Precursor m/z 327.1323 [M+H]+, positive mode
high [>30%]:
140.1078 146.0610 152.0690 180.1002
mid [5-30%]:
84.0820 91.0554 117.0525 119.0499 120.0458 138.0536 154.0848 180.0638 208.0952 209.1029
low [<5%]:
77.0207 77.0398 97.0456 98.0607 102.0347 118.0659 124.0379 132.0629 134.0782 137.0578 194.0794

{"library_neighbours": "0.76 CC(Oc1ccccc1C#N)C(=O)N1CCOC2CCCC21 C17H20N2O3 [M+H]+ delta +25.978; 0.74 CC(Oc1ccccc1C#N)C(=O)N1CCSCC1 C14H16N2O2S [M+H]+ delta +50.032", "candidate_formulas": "C18H21ClF2O (+0.4 ppm), C16H17F3N2O2 (+2.5 ppm), C16H20F2N2OS (-4.3 ppm), C14H25F2O2PS (-9.4 ppm), C15H25ClF2OS (-10.0 ppm); 56 CHNOPSFCl formulas within 10 ppm", "formula": "C16H17F3N2O2", "precursor_ion": "C16H18F3N2O2+", "smiles": "CC(Oc1ccccc1C#N)C(=O)N1CCCC(C(F)(F)F)C1", "instrument": "Bruker timsTOF Pro 2", "collision_energy": "40 eV", "ccs": "166.6"}
